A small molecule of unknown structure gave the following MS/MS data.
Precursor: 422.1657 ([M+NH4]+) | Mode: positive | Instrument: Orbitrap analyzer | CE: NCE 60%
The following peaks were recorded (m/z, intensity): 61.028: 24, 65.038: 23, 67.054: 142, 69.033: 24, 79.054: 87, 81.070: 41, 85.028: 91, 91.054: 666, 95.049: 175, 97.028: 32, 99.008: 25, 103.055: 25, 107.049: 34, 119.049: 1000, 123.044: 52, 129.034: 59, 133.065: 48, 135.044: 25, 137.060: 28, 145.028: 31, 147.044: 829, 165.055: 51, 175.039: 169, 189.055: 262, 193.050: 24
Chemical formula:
C17H24O11
From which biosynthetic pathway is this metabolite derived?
Terpenoids / Monoterpenoids / Iridoids monoterpenoids
Present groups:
ester, alcohol, methoxy, glycoside
Name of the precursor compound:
Gardenoside
Annotated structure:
COC(=O)C1=COC(OC2OC(CO)C(O)C(O)C2O)C2C1C=CC2(O)CO
Natural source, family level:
Rubiaceae
